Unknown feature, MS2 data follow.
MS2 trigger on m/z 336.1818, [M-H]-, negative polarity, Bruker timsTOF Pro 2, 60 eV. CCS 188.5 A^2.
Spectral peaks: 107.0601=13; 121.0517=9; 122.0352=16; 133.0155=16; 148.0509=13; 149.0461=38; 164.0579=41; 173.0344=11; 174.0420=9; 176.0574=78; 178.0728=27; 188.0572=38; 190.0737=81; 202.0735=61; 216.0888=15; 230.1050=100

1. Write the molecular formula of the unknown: C19H23N5O
2. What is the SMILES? Cc1ccc(CC2CCCN(c3nc4c(cnn4C)c(=O)[nH]3)C2)cc1
